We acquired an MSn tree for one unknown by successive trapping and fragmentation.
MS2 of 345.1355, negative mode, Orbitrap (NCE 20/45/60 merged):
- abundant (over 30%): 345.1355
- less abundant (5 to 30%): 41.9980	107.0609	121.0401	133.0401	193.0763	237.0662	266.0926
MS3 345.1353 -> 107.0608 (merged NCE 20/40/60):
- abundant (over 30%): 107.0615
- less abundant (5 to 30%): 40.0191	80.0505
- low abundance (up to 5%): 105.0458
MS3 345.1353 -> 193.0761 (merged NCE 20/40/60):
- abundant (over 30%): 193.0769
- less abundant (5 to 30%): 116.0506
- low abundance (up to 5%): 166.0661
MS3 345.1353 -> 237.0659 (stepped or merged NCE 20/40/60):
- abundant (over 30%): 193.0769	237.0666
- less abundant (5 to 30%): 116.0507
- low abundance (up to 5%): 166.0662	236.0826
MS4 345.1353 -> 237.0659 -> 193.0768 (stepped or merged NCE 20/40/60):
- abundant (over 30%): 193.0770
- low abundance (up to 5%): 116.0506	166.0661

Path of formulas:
C20H17N4O2- -(C14H10N2O2)-> C6H7N2-
C20H17N4O2- -(C7H8N2O2)-> C13H9N2-
C20H17N4O2- -(C6H8N2)-> C14H9N2O2- -(CO2)-> C13H9N2-
ADDUCT	[M-H]-
FORMULA	C20H18N4O2
SMILES	Cc1ccnc(NC(=O)c2cccc(NC(=O)c3cccnc3)c2C)c1
